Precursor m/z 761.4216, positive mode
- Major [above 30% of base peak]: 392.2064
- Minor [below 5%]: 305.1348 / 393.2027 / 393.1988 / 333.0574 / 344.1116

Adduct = [2M+Na]+
Neutral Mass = 369.2165
Formula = C20H27N5O2
Fragments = 392.2064 C20H27N5NaO2+
Smiles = c1cccc(-n2ncc(C(=O)NCC3(N4CCOCC4)CCCCC3)n2)c1
Name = N-{[1-(morpholin-4-yl)cyclohexyl]methyl}-2-phenyl-2H-1,2,3-triazole-4-carboxamide
Instrument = Bruker timsTOF Pro 2
Collision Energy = 40 eV
Ccs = 283.4
